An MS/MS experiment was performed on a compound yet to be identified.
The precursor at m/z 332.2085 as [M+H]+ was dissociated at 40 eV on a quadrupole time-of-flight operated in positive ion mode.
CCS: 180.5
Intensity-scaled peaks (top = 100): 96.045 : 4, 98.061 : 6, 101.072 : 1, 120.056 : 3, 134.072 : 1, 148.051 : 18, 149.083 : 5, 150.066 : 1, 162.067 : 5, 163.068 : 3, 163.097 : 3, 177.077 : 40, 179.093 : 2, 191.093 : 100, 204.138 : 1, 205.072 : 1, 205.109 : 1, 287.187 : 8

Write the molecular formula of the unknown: C17H25N5O2. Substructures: amide, tertiary amine, pyrazole, pyrimidine. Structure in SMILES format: NC(=O)CN(CCC1CCCCC1)Cc1cc(=O)n2nccc2[nH]1. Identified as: 2-[(2-cyclohexylethyl)({7-oxo-4H,7H-pyrazolo[1,5-a]pyrimidin-5-yl}methyl)amino]acetamide.
